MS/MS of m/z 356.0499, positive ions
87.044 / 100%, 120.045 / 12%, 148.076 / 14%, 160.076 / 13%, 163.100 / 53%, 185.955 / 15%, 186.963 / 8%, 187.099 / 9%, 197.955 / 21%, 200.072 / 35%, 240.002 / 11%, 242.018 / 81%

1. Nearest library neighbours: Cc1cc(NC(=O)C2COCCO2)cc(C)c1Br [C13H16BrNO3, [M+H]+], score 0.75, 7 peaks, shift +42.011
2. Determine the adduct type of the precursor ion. [M+H]+
3. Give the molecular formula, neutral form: C15H18BrNO4
4. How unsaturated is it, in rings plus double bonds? 7
5. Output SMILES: CC1(C)CN(C(=O)C2COCCO2)c2ccc(Br)cc2O1
6. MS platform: Bruker timsTOF Pro 2
7. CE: 40 eV
8. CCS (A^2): 171.0
